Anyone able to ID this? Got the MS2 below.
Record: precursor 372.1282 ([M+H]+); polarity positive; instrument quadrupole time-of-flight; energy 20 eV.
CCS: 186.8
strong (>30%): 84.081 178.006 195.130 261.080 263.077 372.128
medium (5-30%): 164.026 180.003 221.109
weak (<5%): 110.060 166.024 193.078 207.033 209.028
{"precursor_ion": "C20H20ClFN3O+", "fragments": "261.080 C14H14ClN2O+; 195.130 C11H16FN2+; 178.006 C9H5ClNO+", "formula": "C20H19ClFN3O", "smiles": "O=C(c1[nH]c2ccccc2c1Cl)N1CCC(Nc2ccc(F)cc2)CC1"}
